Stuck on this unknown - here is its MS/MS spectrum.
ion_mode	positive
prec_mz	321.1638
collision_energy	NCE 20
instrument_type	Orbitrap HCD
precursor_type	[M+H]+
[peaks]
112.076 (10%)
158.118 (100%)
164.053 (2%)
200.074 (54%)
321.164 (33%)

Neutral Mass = 320.1558
Precursor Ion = C17H25N2O2S+
Fragments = 200.074 C9H14NO2S+; 158.118 C8H16NO2+; 112.076 C6H10NO+
Formula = C17H24N2O2S
Groups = ester, aniline nitrogen, benzene ring, piperidine
Smiles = CCOC(=O)C1CCCN(C(=S)Nc2cc(C)cc(C)c2)C1
